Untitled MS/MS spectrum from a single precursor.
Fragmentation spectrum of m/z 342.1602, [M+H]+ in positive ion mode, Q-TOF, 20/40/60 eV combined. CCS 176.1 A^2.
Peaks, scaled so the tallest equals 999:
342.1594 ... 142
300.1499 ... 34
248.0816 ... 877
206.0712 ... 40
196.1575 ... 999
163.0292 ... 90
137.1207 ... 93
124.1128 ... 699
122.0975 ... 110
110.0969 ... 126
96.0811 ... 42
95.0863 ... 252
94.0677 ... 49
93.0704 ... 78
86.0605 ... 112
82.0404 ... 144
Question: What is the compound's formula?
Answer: C14H23N5O3S
Question: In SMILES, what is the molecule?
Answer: CC(=O)N1CCN(S(=O)(=O)c2cnnn2C)CC12CCCCC2
Question: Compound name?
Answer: 1-{4-[(1-methyl-1H-1,2,3-triazol-5-yl)sulfonyl]-1,4-diazaspiro[5.5]undecan-1-yl}ethan-1-one
